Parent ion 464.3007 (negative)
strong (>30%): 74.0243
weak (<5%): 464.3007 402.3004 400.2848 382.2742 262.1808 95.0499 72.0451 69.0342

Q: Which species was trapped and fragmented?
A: [M-H]-
Q: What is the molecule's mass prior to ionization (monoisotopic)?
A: 465.3090
Q: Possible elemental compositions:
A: C21H44ClN5O4 (-0.4 ppm), C24H45F2NO3S (-1.8 ppm), C26H43NO6 (-2.3 ppm), C22H45ClFN5S (+2.5 ppm), C23H44FNO7 (-4.7 ppm); 21 CHNOPSFCl formulas within 5 ppm
Q: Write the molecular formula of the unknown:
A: C26H43NO6
Q: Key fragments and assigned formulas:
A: 402.3004 C25H40NO3-; 400.2848 C25H38NO3-; 74.0243 C2H4NO2-
Q: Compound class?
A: Lipids and lipid-like molecules > Steroids and steroid derivatives > Bile acids, alcohols and derivatives
Q: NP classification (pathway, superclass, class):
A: Terpenoids > Steroids
Q: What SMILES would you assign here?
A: CC(CCC(=O)NCC(=O)O)C1CCC2C3C(O)CC4CC(O)CCC4(C)C3CC(O)C12C
Q: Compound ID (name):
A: Glycocholic acid
Q: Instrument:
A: Orbitrap ID-X
Q: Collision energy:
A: NCE 60%
